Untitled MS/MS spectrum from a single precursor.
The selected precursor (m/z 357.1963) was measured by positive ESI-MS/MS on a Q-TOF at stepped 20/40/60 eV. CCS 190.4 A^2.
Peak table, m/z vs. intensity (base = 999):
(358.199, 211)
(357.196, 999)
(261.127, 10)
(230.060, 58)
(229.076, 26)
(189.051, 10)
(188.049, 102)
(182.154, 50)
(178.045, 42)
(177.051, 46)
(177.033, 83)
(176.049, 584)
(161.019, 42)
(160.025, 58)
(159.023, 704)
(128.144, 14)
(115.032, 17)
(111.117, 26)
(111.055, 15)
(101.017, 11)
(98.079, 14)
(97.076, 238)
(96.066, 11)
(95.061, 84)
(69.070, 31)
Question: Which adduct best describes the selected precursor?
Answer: [M+H]+
Question: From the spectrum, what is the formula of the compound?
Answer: C16H28N4O3S
Question: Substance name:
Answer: N-(2-cyclohexylethyl)-3-(1,2-dimethyl-1H-imidazole-4-sulfonamido)propanamide
Question: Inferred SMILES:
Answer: Cc1nc(S(=O)(=O)NCCC(=O)NCCC2CCCCC2)cn1C
